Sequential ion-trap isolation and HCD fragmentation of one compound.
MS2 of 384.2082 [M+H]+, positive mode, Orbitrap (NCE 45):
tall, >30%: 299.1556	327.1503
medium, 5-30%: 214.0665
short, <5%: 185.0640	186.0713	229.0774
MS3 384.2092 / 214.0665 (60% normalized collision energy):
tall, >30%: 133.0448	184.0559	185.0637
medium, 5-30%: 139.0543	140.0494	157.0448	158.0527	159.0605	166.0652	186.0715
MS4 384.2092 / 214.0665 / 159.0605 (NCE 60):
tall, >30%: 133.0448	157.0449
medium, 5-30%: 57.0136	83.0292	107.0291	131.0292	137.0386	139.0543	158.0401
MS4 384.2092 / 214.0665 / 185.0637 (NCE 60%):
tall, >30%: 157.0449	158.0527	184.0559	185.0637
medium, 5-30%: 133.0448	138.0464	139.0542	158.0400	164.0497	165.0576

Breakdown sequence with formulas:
C22H27FN3O2+, minus C9H18N2O gives C13H9FNO+, minus C2HNO gives C11H8F+
C22H27FN3O2+, minus C9H18N2O gives C13H9FNO+, minus CHO gives C12H8FN+
formula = C22H26FN3O2
smiles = Cc1c(F)cc(C(=O)NC2CC2)cc1-c1ccc(C(=O)NCC(C)(C)C)cn1
name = Losmapimod
